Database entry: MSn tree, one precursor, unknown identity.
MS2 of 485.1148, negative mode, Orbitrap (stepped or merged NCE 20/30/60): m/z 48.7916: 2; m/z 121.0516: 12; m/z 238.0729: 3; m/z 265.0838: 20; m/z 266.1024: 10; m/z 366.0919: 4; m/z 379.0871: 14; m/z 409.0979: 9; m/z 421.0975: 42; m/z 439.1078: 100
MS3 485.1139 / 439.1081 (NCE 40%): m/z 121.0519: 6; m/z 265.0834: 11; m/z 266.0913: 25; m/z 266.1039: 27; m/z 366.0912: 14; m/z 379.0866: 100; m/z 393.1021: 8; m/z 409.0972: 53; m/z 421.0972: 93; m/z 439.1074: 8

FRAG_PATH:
C22H19ClFN6O4-, minus CH2O2 gives C21H17ClFN6O2-
Question: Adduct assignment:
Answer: [M+HCOO]-
Question: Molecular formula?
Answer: C21H18ClFN6O2
Question: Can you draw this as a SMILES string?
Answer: n1(C(CO)c2ccc(Cl)c(F)c2)ccc(-c2ccnc(Nc3ccnn3C)n2)cc1=O
Question: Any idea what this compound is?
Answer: Ravoxertinib
